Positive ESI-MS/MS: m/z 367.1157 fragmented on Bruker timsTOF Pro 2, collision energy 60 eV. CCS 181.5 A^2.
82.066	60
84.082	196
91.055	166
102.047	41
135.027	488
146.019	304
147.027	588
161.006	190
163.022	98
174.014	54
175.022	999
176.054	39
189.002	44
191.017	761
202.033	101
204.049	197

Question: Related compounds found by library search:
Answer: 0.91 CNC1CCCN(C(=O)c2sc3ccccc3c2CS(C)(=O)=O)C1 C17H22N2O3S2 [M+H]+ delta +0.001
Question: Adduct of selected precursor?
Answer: [M+H]+
Question: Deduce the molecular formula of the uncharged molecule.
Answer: C17H22N2O3S2
Question: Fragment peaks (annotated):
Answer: 175.022 C10H7OS+, 147.027 C9H7S+, 135.027 C8H7S+
Question: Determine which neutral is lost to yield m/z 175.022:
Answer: C7H16N2O2S
Question: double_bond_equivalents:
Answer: 8
Question: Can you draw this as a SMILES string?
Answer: CN(C(=O)c1sc2ccccc2c1CS(C)(=O)=O)C1CCNCC1
Question: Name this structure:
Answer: 3-(methanesulfonylmethyl)-N-methyl-N-(piperidin-4-yl)-1-benzothiophene-2-carboxamide
